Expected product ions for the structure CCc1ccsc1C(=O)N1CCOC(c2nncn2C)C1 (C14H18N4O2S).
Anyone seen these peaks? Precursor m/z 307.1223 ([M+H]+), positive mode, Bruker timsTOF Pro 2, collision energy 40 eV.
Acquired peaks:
- 141.0175 = 5
- 139.0218 = 100
- 121.0107 = 3
- 111.0266 = 15
- 97.0106 = 6
- 77.0385 = 4
